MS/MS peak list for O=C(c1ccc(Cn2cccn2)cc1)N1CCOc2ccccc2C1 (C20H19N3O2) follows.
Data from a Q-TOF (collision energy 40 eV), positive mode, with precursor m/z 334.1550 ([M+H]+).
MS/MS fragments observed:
(79.0299, 3) <C4H3N2+>
(91.0544, 100) <C7H7+>
(105.0340, 7) <C7H5O+>
(130.0654, 2) <C9H8N+>
(148.0760, 33) <C9H10NO+>
(157.0764, 19) <C10H9N2+>
(160.0760, 5) <C10H10NO+>
(185.0716, 14) <C11H9N2O+>
(238.1232, 4) <C16H16NO+>
(266.1178, 2) <C17H16NO2+>
CCS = 184.5
